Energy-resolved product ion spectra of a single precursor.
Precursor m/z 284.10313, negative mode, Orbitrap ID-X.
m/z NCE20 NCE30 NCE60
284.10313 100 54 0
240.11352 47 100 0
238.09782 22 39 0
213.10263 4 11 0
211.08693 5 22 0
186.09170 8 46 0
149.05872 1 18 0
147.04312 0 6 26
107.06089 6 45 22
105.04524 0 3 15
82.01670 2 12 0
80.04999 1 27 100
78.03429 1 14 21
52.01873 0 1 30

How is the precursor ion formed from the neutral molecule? [M-H]-
Top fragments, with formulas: 240.11352 C14H14N3O-, 238.09782 C14H12N3O-, 211.08693 C13H11N2O-, 149.05872 C7H7N3O-, 147.04312 C7H5N3O-, 52.01873 C3H2N-
Determine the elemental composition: C15H15N3O3
What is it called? 3-[N-benzyl-1-(pyridazin-4-yl)formamido]propanoic acid
Deduced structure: O=C(O)CCN(Cc1ccccc1)C(=O)c1ccnnc1
